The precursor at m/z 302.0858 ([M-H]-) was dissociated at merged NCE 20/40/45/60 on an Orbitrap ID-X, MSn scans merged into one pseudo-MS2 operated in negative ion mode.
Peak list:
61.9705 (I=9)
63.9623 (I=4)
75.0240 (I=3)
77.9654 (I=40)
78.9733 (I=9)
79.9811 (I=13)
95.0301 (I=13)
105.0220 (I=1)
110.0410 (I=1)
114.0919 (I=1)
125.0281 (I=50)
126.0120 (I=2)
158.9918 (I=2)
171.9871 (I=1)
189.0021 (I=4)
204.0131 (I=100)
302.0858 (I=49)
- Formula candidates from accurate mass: C14H11F2N5O (-0.3 ppm), C8H19ClFN5O2S (-0.4 ppm), C14H19F2NS2 (+1.2 ppm), C13H18FNO4S (-3.2 ppm); 23 CHNOPSFCl formulas within 5 ppm
- Neutral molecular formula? C13H18FNO4S
- Fragment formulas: 204.0131 C7H7FNO3S-; 95.0301 C6H4F-; 79.9811 H2NO2S-; 78.9733 HNO2S-; 77.9654 NO2S-; 63.9623 O2S-; 61.9705 NOS-
- SMILES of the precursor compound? COc1ccc(F)cc1S(=O)(=O)NCC1(O)CCCC1
